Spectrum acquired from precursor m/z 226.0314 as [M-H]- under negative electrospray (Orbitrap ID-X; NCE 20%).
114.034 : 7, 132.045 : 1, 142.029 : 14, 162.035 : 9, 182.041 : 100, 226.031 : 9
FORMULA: C10H7F2NO3
PRECURSOR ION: C10H6F2NO3-
FRAGMENTS: 182.041 C9H6F2NO-, 162.035 C9H5FNO-, 142.029 C9H4NO-, 114.034 C8H4N-
SMILES: O=C(O)c1cc2c(OC(F)F)cccc2[nH]1
